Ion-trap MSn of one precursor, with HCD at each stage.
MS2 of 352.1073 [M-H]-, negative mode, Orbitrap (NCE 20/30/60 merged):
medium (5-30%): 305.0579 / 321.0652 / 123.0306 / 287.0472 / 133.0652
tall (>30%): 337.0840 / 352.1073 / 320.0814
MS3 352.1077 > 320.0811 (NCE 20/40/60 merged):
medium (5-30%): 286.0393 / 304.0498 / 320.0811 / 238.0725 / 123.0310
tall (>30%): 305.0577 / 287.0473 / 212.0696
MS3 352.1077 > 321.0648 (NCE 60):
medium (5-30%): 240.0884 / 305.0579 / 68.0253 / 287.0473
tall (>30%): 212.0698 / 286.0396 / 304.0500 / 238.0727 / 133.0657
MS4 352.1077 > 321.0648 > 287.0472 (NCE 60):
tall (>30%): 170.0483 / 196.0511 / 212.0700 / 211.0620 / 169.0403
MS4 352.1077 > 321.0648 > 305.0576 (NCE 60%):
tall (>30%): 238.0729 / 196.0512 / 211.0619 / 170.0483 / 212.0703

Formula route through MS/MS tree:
C14H18N5O4S- -(CH4O)-> C13H14N5O3S-
C14H18N5O4S- -(CH5N)-> C13H13N4O4S-
MolecularFormula: C14H19N5O4S. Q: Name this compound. Gefapixant. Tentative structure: S(N)(=O)(=O)c1cc(Oc2cnc(N)nc2N)c(C(C)C)cc1OC.
